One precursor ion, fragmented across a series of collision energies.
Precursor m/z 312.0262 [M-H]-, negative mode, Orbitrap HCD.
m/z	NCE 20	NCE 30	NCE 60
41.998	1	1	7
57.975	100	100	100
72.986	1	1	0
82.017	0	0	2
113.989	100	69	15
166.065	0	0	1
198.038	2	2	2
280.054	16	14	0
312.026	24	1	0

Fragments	280.054 C15H10N3OS-, 113.989 C3H2N2OS-
Formula	C15H11N3OS2
Smiles	S=c1[nH]nc(CN2c3ccccc3Sc3ccccc32)o1
